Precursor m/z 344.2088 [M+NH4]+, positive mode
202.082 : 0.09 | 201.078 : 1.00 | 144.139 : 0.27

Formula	C18H22N4O2
Fragments	201.078 C10H9N4O+
Smiles	CC(C)n1ncc2c(=O)n(CC(O)CCc3ccccc3)cnc21
Instrument	Bruker timsTOF Pro 2
Collision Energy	20 eV
Ccs	183.5
